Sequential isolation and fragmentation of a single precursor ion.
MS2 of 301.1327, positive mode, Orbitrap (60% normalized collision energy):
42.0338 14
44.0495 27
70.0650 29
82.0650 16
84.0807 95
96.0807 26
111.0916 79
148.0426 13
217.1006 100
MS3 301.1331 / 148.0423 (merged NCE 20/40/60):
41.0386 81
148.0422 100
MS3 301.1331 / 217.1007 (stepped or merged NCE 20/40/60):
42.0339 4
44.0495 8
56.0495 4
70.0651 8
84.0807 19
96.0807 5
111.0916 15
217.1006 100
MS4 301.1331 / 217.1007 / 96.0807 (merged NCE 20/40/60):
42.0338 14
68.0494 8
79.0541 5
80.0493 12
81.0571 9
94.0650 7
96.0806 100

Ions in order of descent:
C12H21N4O3S+, minus C7H11N3O gives C5H10NO2S+
C12H21N4O3S+, minus C3H4N2O gives C9H17N2O2S+, minus C3H7NO2S gives C6H10N+
{"adduct": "[M+H]+", "formula": "C12H20N4O3S", "smiles": "Cc1nnc(CN2CCCC(NS(=O)(=O)C3CC3)C2)o1"}
